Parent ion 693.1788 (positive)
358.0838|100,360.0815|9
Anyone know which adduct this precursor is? [2M+Na]+
Proposed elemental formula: C15H17N3O4S
MS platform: Bruker timsTOF Pro 2
Collision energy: 20 eV
CCS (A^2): 244.7
